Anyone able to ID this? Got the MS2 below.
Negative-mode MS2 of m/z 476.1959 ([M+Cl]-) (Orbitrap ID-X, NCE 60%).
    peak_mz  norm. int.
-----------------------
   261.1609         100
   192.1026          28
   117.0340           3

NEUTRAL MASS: 441.2264
PRECURSOR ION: C24H31ClN3O5-
FRAGMENTS: 261.1609 C15H21N2O2-, 192.1026 C11H14NO2-, 117.0340 C8H5O-
FORMULA: C24H31N3O5
RDBE: 11
GROUPS: amide; methoxy; urea; benzene ring; piperidine
SMILES: COc1cccc(CNC(=O)C2(C)CCCN(C(=O)Nc3cc(OC)cc(OC)c3)C2)c1
NAME: N1-(3,5-DIMETHOXYPHENYL)-N3-[(3-METHOXYPHENYL)METHYL]-3-METHYLPIPERIDINE-1,3-DICARBOXAMIDE
